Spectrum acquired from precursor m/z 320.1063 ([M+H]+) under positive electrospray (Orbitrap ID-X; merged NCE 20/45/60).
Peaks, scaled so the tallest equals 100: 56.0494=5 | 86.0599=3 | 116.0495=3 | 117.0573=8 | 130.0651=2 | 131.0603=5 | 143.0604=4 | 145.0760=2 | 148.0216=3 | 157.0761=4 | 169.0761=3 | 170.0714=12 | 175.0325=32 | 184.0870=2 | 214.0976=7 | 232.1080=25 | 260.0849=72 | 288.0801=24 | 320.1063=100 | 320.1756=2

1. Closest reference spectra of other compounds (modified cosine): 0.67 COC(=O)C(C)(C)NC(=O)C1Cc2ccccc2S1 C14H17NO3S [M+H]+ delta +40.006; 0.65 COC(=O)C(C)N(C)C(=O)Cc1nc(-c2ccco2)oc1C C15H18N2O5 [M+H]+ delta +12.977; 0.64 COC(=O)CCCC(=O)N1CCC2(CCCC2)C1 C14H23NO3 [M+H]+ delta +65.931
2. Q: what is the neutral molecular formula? C15H17N3O3S
3. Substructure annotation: ester; methoxy; thioether; benzene ring; morpholine; pyrimidine
4. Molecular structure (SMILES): COC(=O)CSc1nc(N2CCOCC2)c2ccccc2n1
